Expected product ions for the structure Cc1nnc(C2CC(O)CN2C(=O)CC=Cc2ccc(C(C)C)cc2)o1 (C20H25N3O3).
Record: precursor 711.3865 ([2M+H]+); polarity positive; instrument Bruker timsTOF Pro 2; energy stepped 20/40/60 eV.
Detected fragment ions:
high: [356.198 [C20H26N3O3+]]
mid: [170.093 [C7H12N3O2+] 86.061 [C4H8NO+]]
low: [117.071 [C9H9+]]
